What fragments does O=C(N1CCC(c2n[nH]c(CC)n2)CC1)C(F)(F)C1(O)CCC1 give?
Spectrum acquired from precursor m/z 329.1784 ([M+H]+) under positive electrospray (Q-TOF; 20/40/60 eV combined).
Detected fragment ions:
+++ (above 30% of base peak):
164.1194, 311.1686, 329.1794
++ (5-30%):
136.0881, 181.1458, 207.1252, 243.1612, 291.1629
Collision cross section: 169.4
